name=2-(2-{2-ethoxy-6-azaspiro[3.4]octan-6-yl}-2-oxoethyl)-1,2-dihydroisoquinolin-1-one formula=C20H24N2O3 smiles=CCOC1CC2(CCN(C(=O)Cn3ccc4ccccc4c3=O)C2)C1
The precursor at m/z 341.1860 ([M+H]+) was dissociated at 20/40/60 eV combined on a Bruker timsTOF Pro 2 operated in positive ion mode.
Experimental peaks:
above 30% of base peak	128.0500 [C9H6N+]; 158.0607 [C10H8NO+]; 186.0557 [C11H8NO2+]
5-30%	156.1386 [C9H18NO+]
below 5%	101.0390
CCS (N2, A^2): 184.8
